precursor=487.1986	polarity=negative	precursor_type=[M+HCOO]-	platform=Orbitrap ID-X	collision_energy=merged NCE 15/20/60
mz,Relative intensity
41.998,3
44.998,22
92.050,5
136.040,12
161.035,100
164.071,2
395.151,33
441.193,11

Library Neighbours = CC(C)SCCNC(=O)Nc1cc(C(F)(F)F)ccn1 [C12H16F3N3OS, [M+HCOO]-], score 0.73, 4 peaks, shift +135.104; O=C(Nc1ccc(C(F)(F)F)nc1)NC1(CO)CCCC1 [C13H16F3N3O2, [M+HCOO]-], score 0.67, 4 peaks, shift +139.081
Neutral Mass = 442.2005
Candidate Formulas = C26H26N4O3 (-0.2 ppm), C18H30N6O5S (+1.3 ppm), C21H35ClF3O2P (-2.6 ppm); 79 CHNOPSFCl formulas within 5 ppm
Formula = C26H26N4O3
Precursor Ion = C27H27N4O5-
Neutral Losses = CH2O2 (formic acid from the adduct) to 441.193
Smiles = CCOC(=O)c1ccccc1NC(=O)NCC(c1cccnc1)c1cn(C)c2ccccc12
Name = ETHYL 2-({[2-(1-METHYL-1H-INDOL-3-YL)-2-(PYRIDIN-3-YL)ETHYL]CARBAMOYL}AMINO)BENZOATE
